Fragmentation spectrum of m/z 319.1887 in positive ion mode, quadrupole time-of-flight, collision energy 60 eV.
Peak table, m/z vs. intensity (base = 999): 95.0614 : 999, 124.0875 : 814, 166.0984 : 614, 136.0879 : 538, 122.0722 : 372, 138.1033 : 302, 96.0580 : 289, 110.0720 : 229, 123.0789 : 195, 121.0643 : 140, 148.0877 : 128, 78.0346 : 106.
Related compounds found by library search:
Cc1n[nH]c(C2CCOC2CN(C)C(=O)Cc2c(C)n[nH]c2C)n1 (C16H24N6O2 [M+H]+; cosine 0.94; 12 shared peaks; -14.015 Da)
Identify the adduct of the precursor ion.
[M+H]+
Top-ranked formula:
C15H22N6O2
Top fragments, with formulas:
166.0984 C8H12N3O+, 124.0875 C6H10N3+, 95.0614 C5H7N2+
Any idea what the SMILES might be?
Cc1n[nH]c(C2CCOC2CN(C)C(=O)Cn2nccc2C)n1
